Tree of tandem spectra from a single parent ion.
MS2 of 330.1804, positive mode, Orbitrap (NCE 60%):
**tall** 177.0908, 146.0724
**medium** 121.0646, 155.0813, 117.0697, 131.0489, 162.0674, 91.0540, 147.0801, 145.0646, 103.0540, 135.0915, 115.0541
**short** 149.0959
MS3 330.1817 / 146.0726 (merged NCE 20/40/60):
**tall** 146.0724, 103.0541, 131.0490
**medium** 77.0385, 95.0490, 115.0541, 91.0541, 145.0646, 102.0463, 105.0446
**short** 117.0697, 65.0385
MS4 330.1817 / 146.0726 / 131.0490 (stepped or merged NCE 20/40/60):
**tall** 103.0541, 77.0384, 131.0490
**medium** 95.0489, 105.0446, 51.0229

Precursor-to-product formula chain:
C18H24N3O3+, minus C8H14N3O2 gives C10H10O+, minus CH3 gives C9H7O+
Which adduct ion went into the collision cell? [M+H]+. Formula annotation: C18H23N3O3. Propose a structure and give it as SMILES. COc1cc2c(cc1OC)C(NC(=O)c1cc(C(C)C)[nH]n1)CC2.
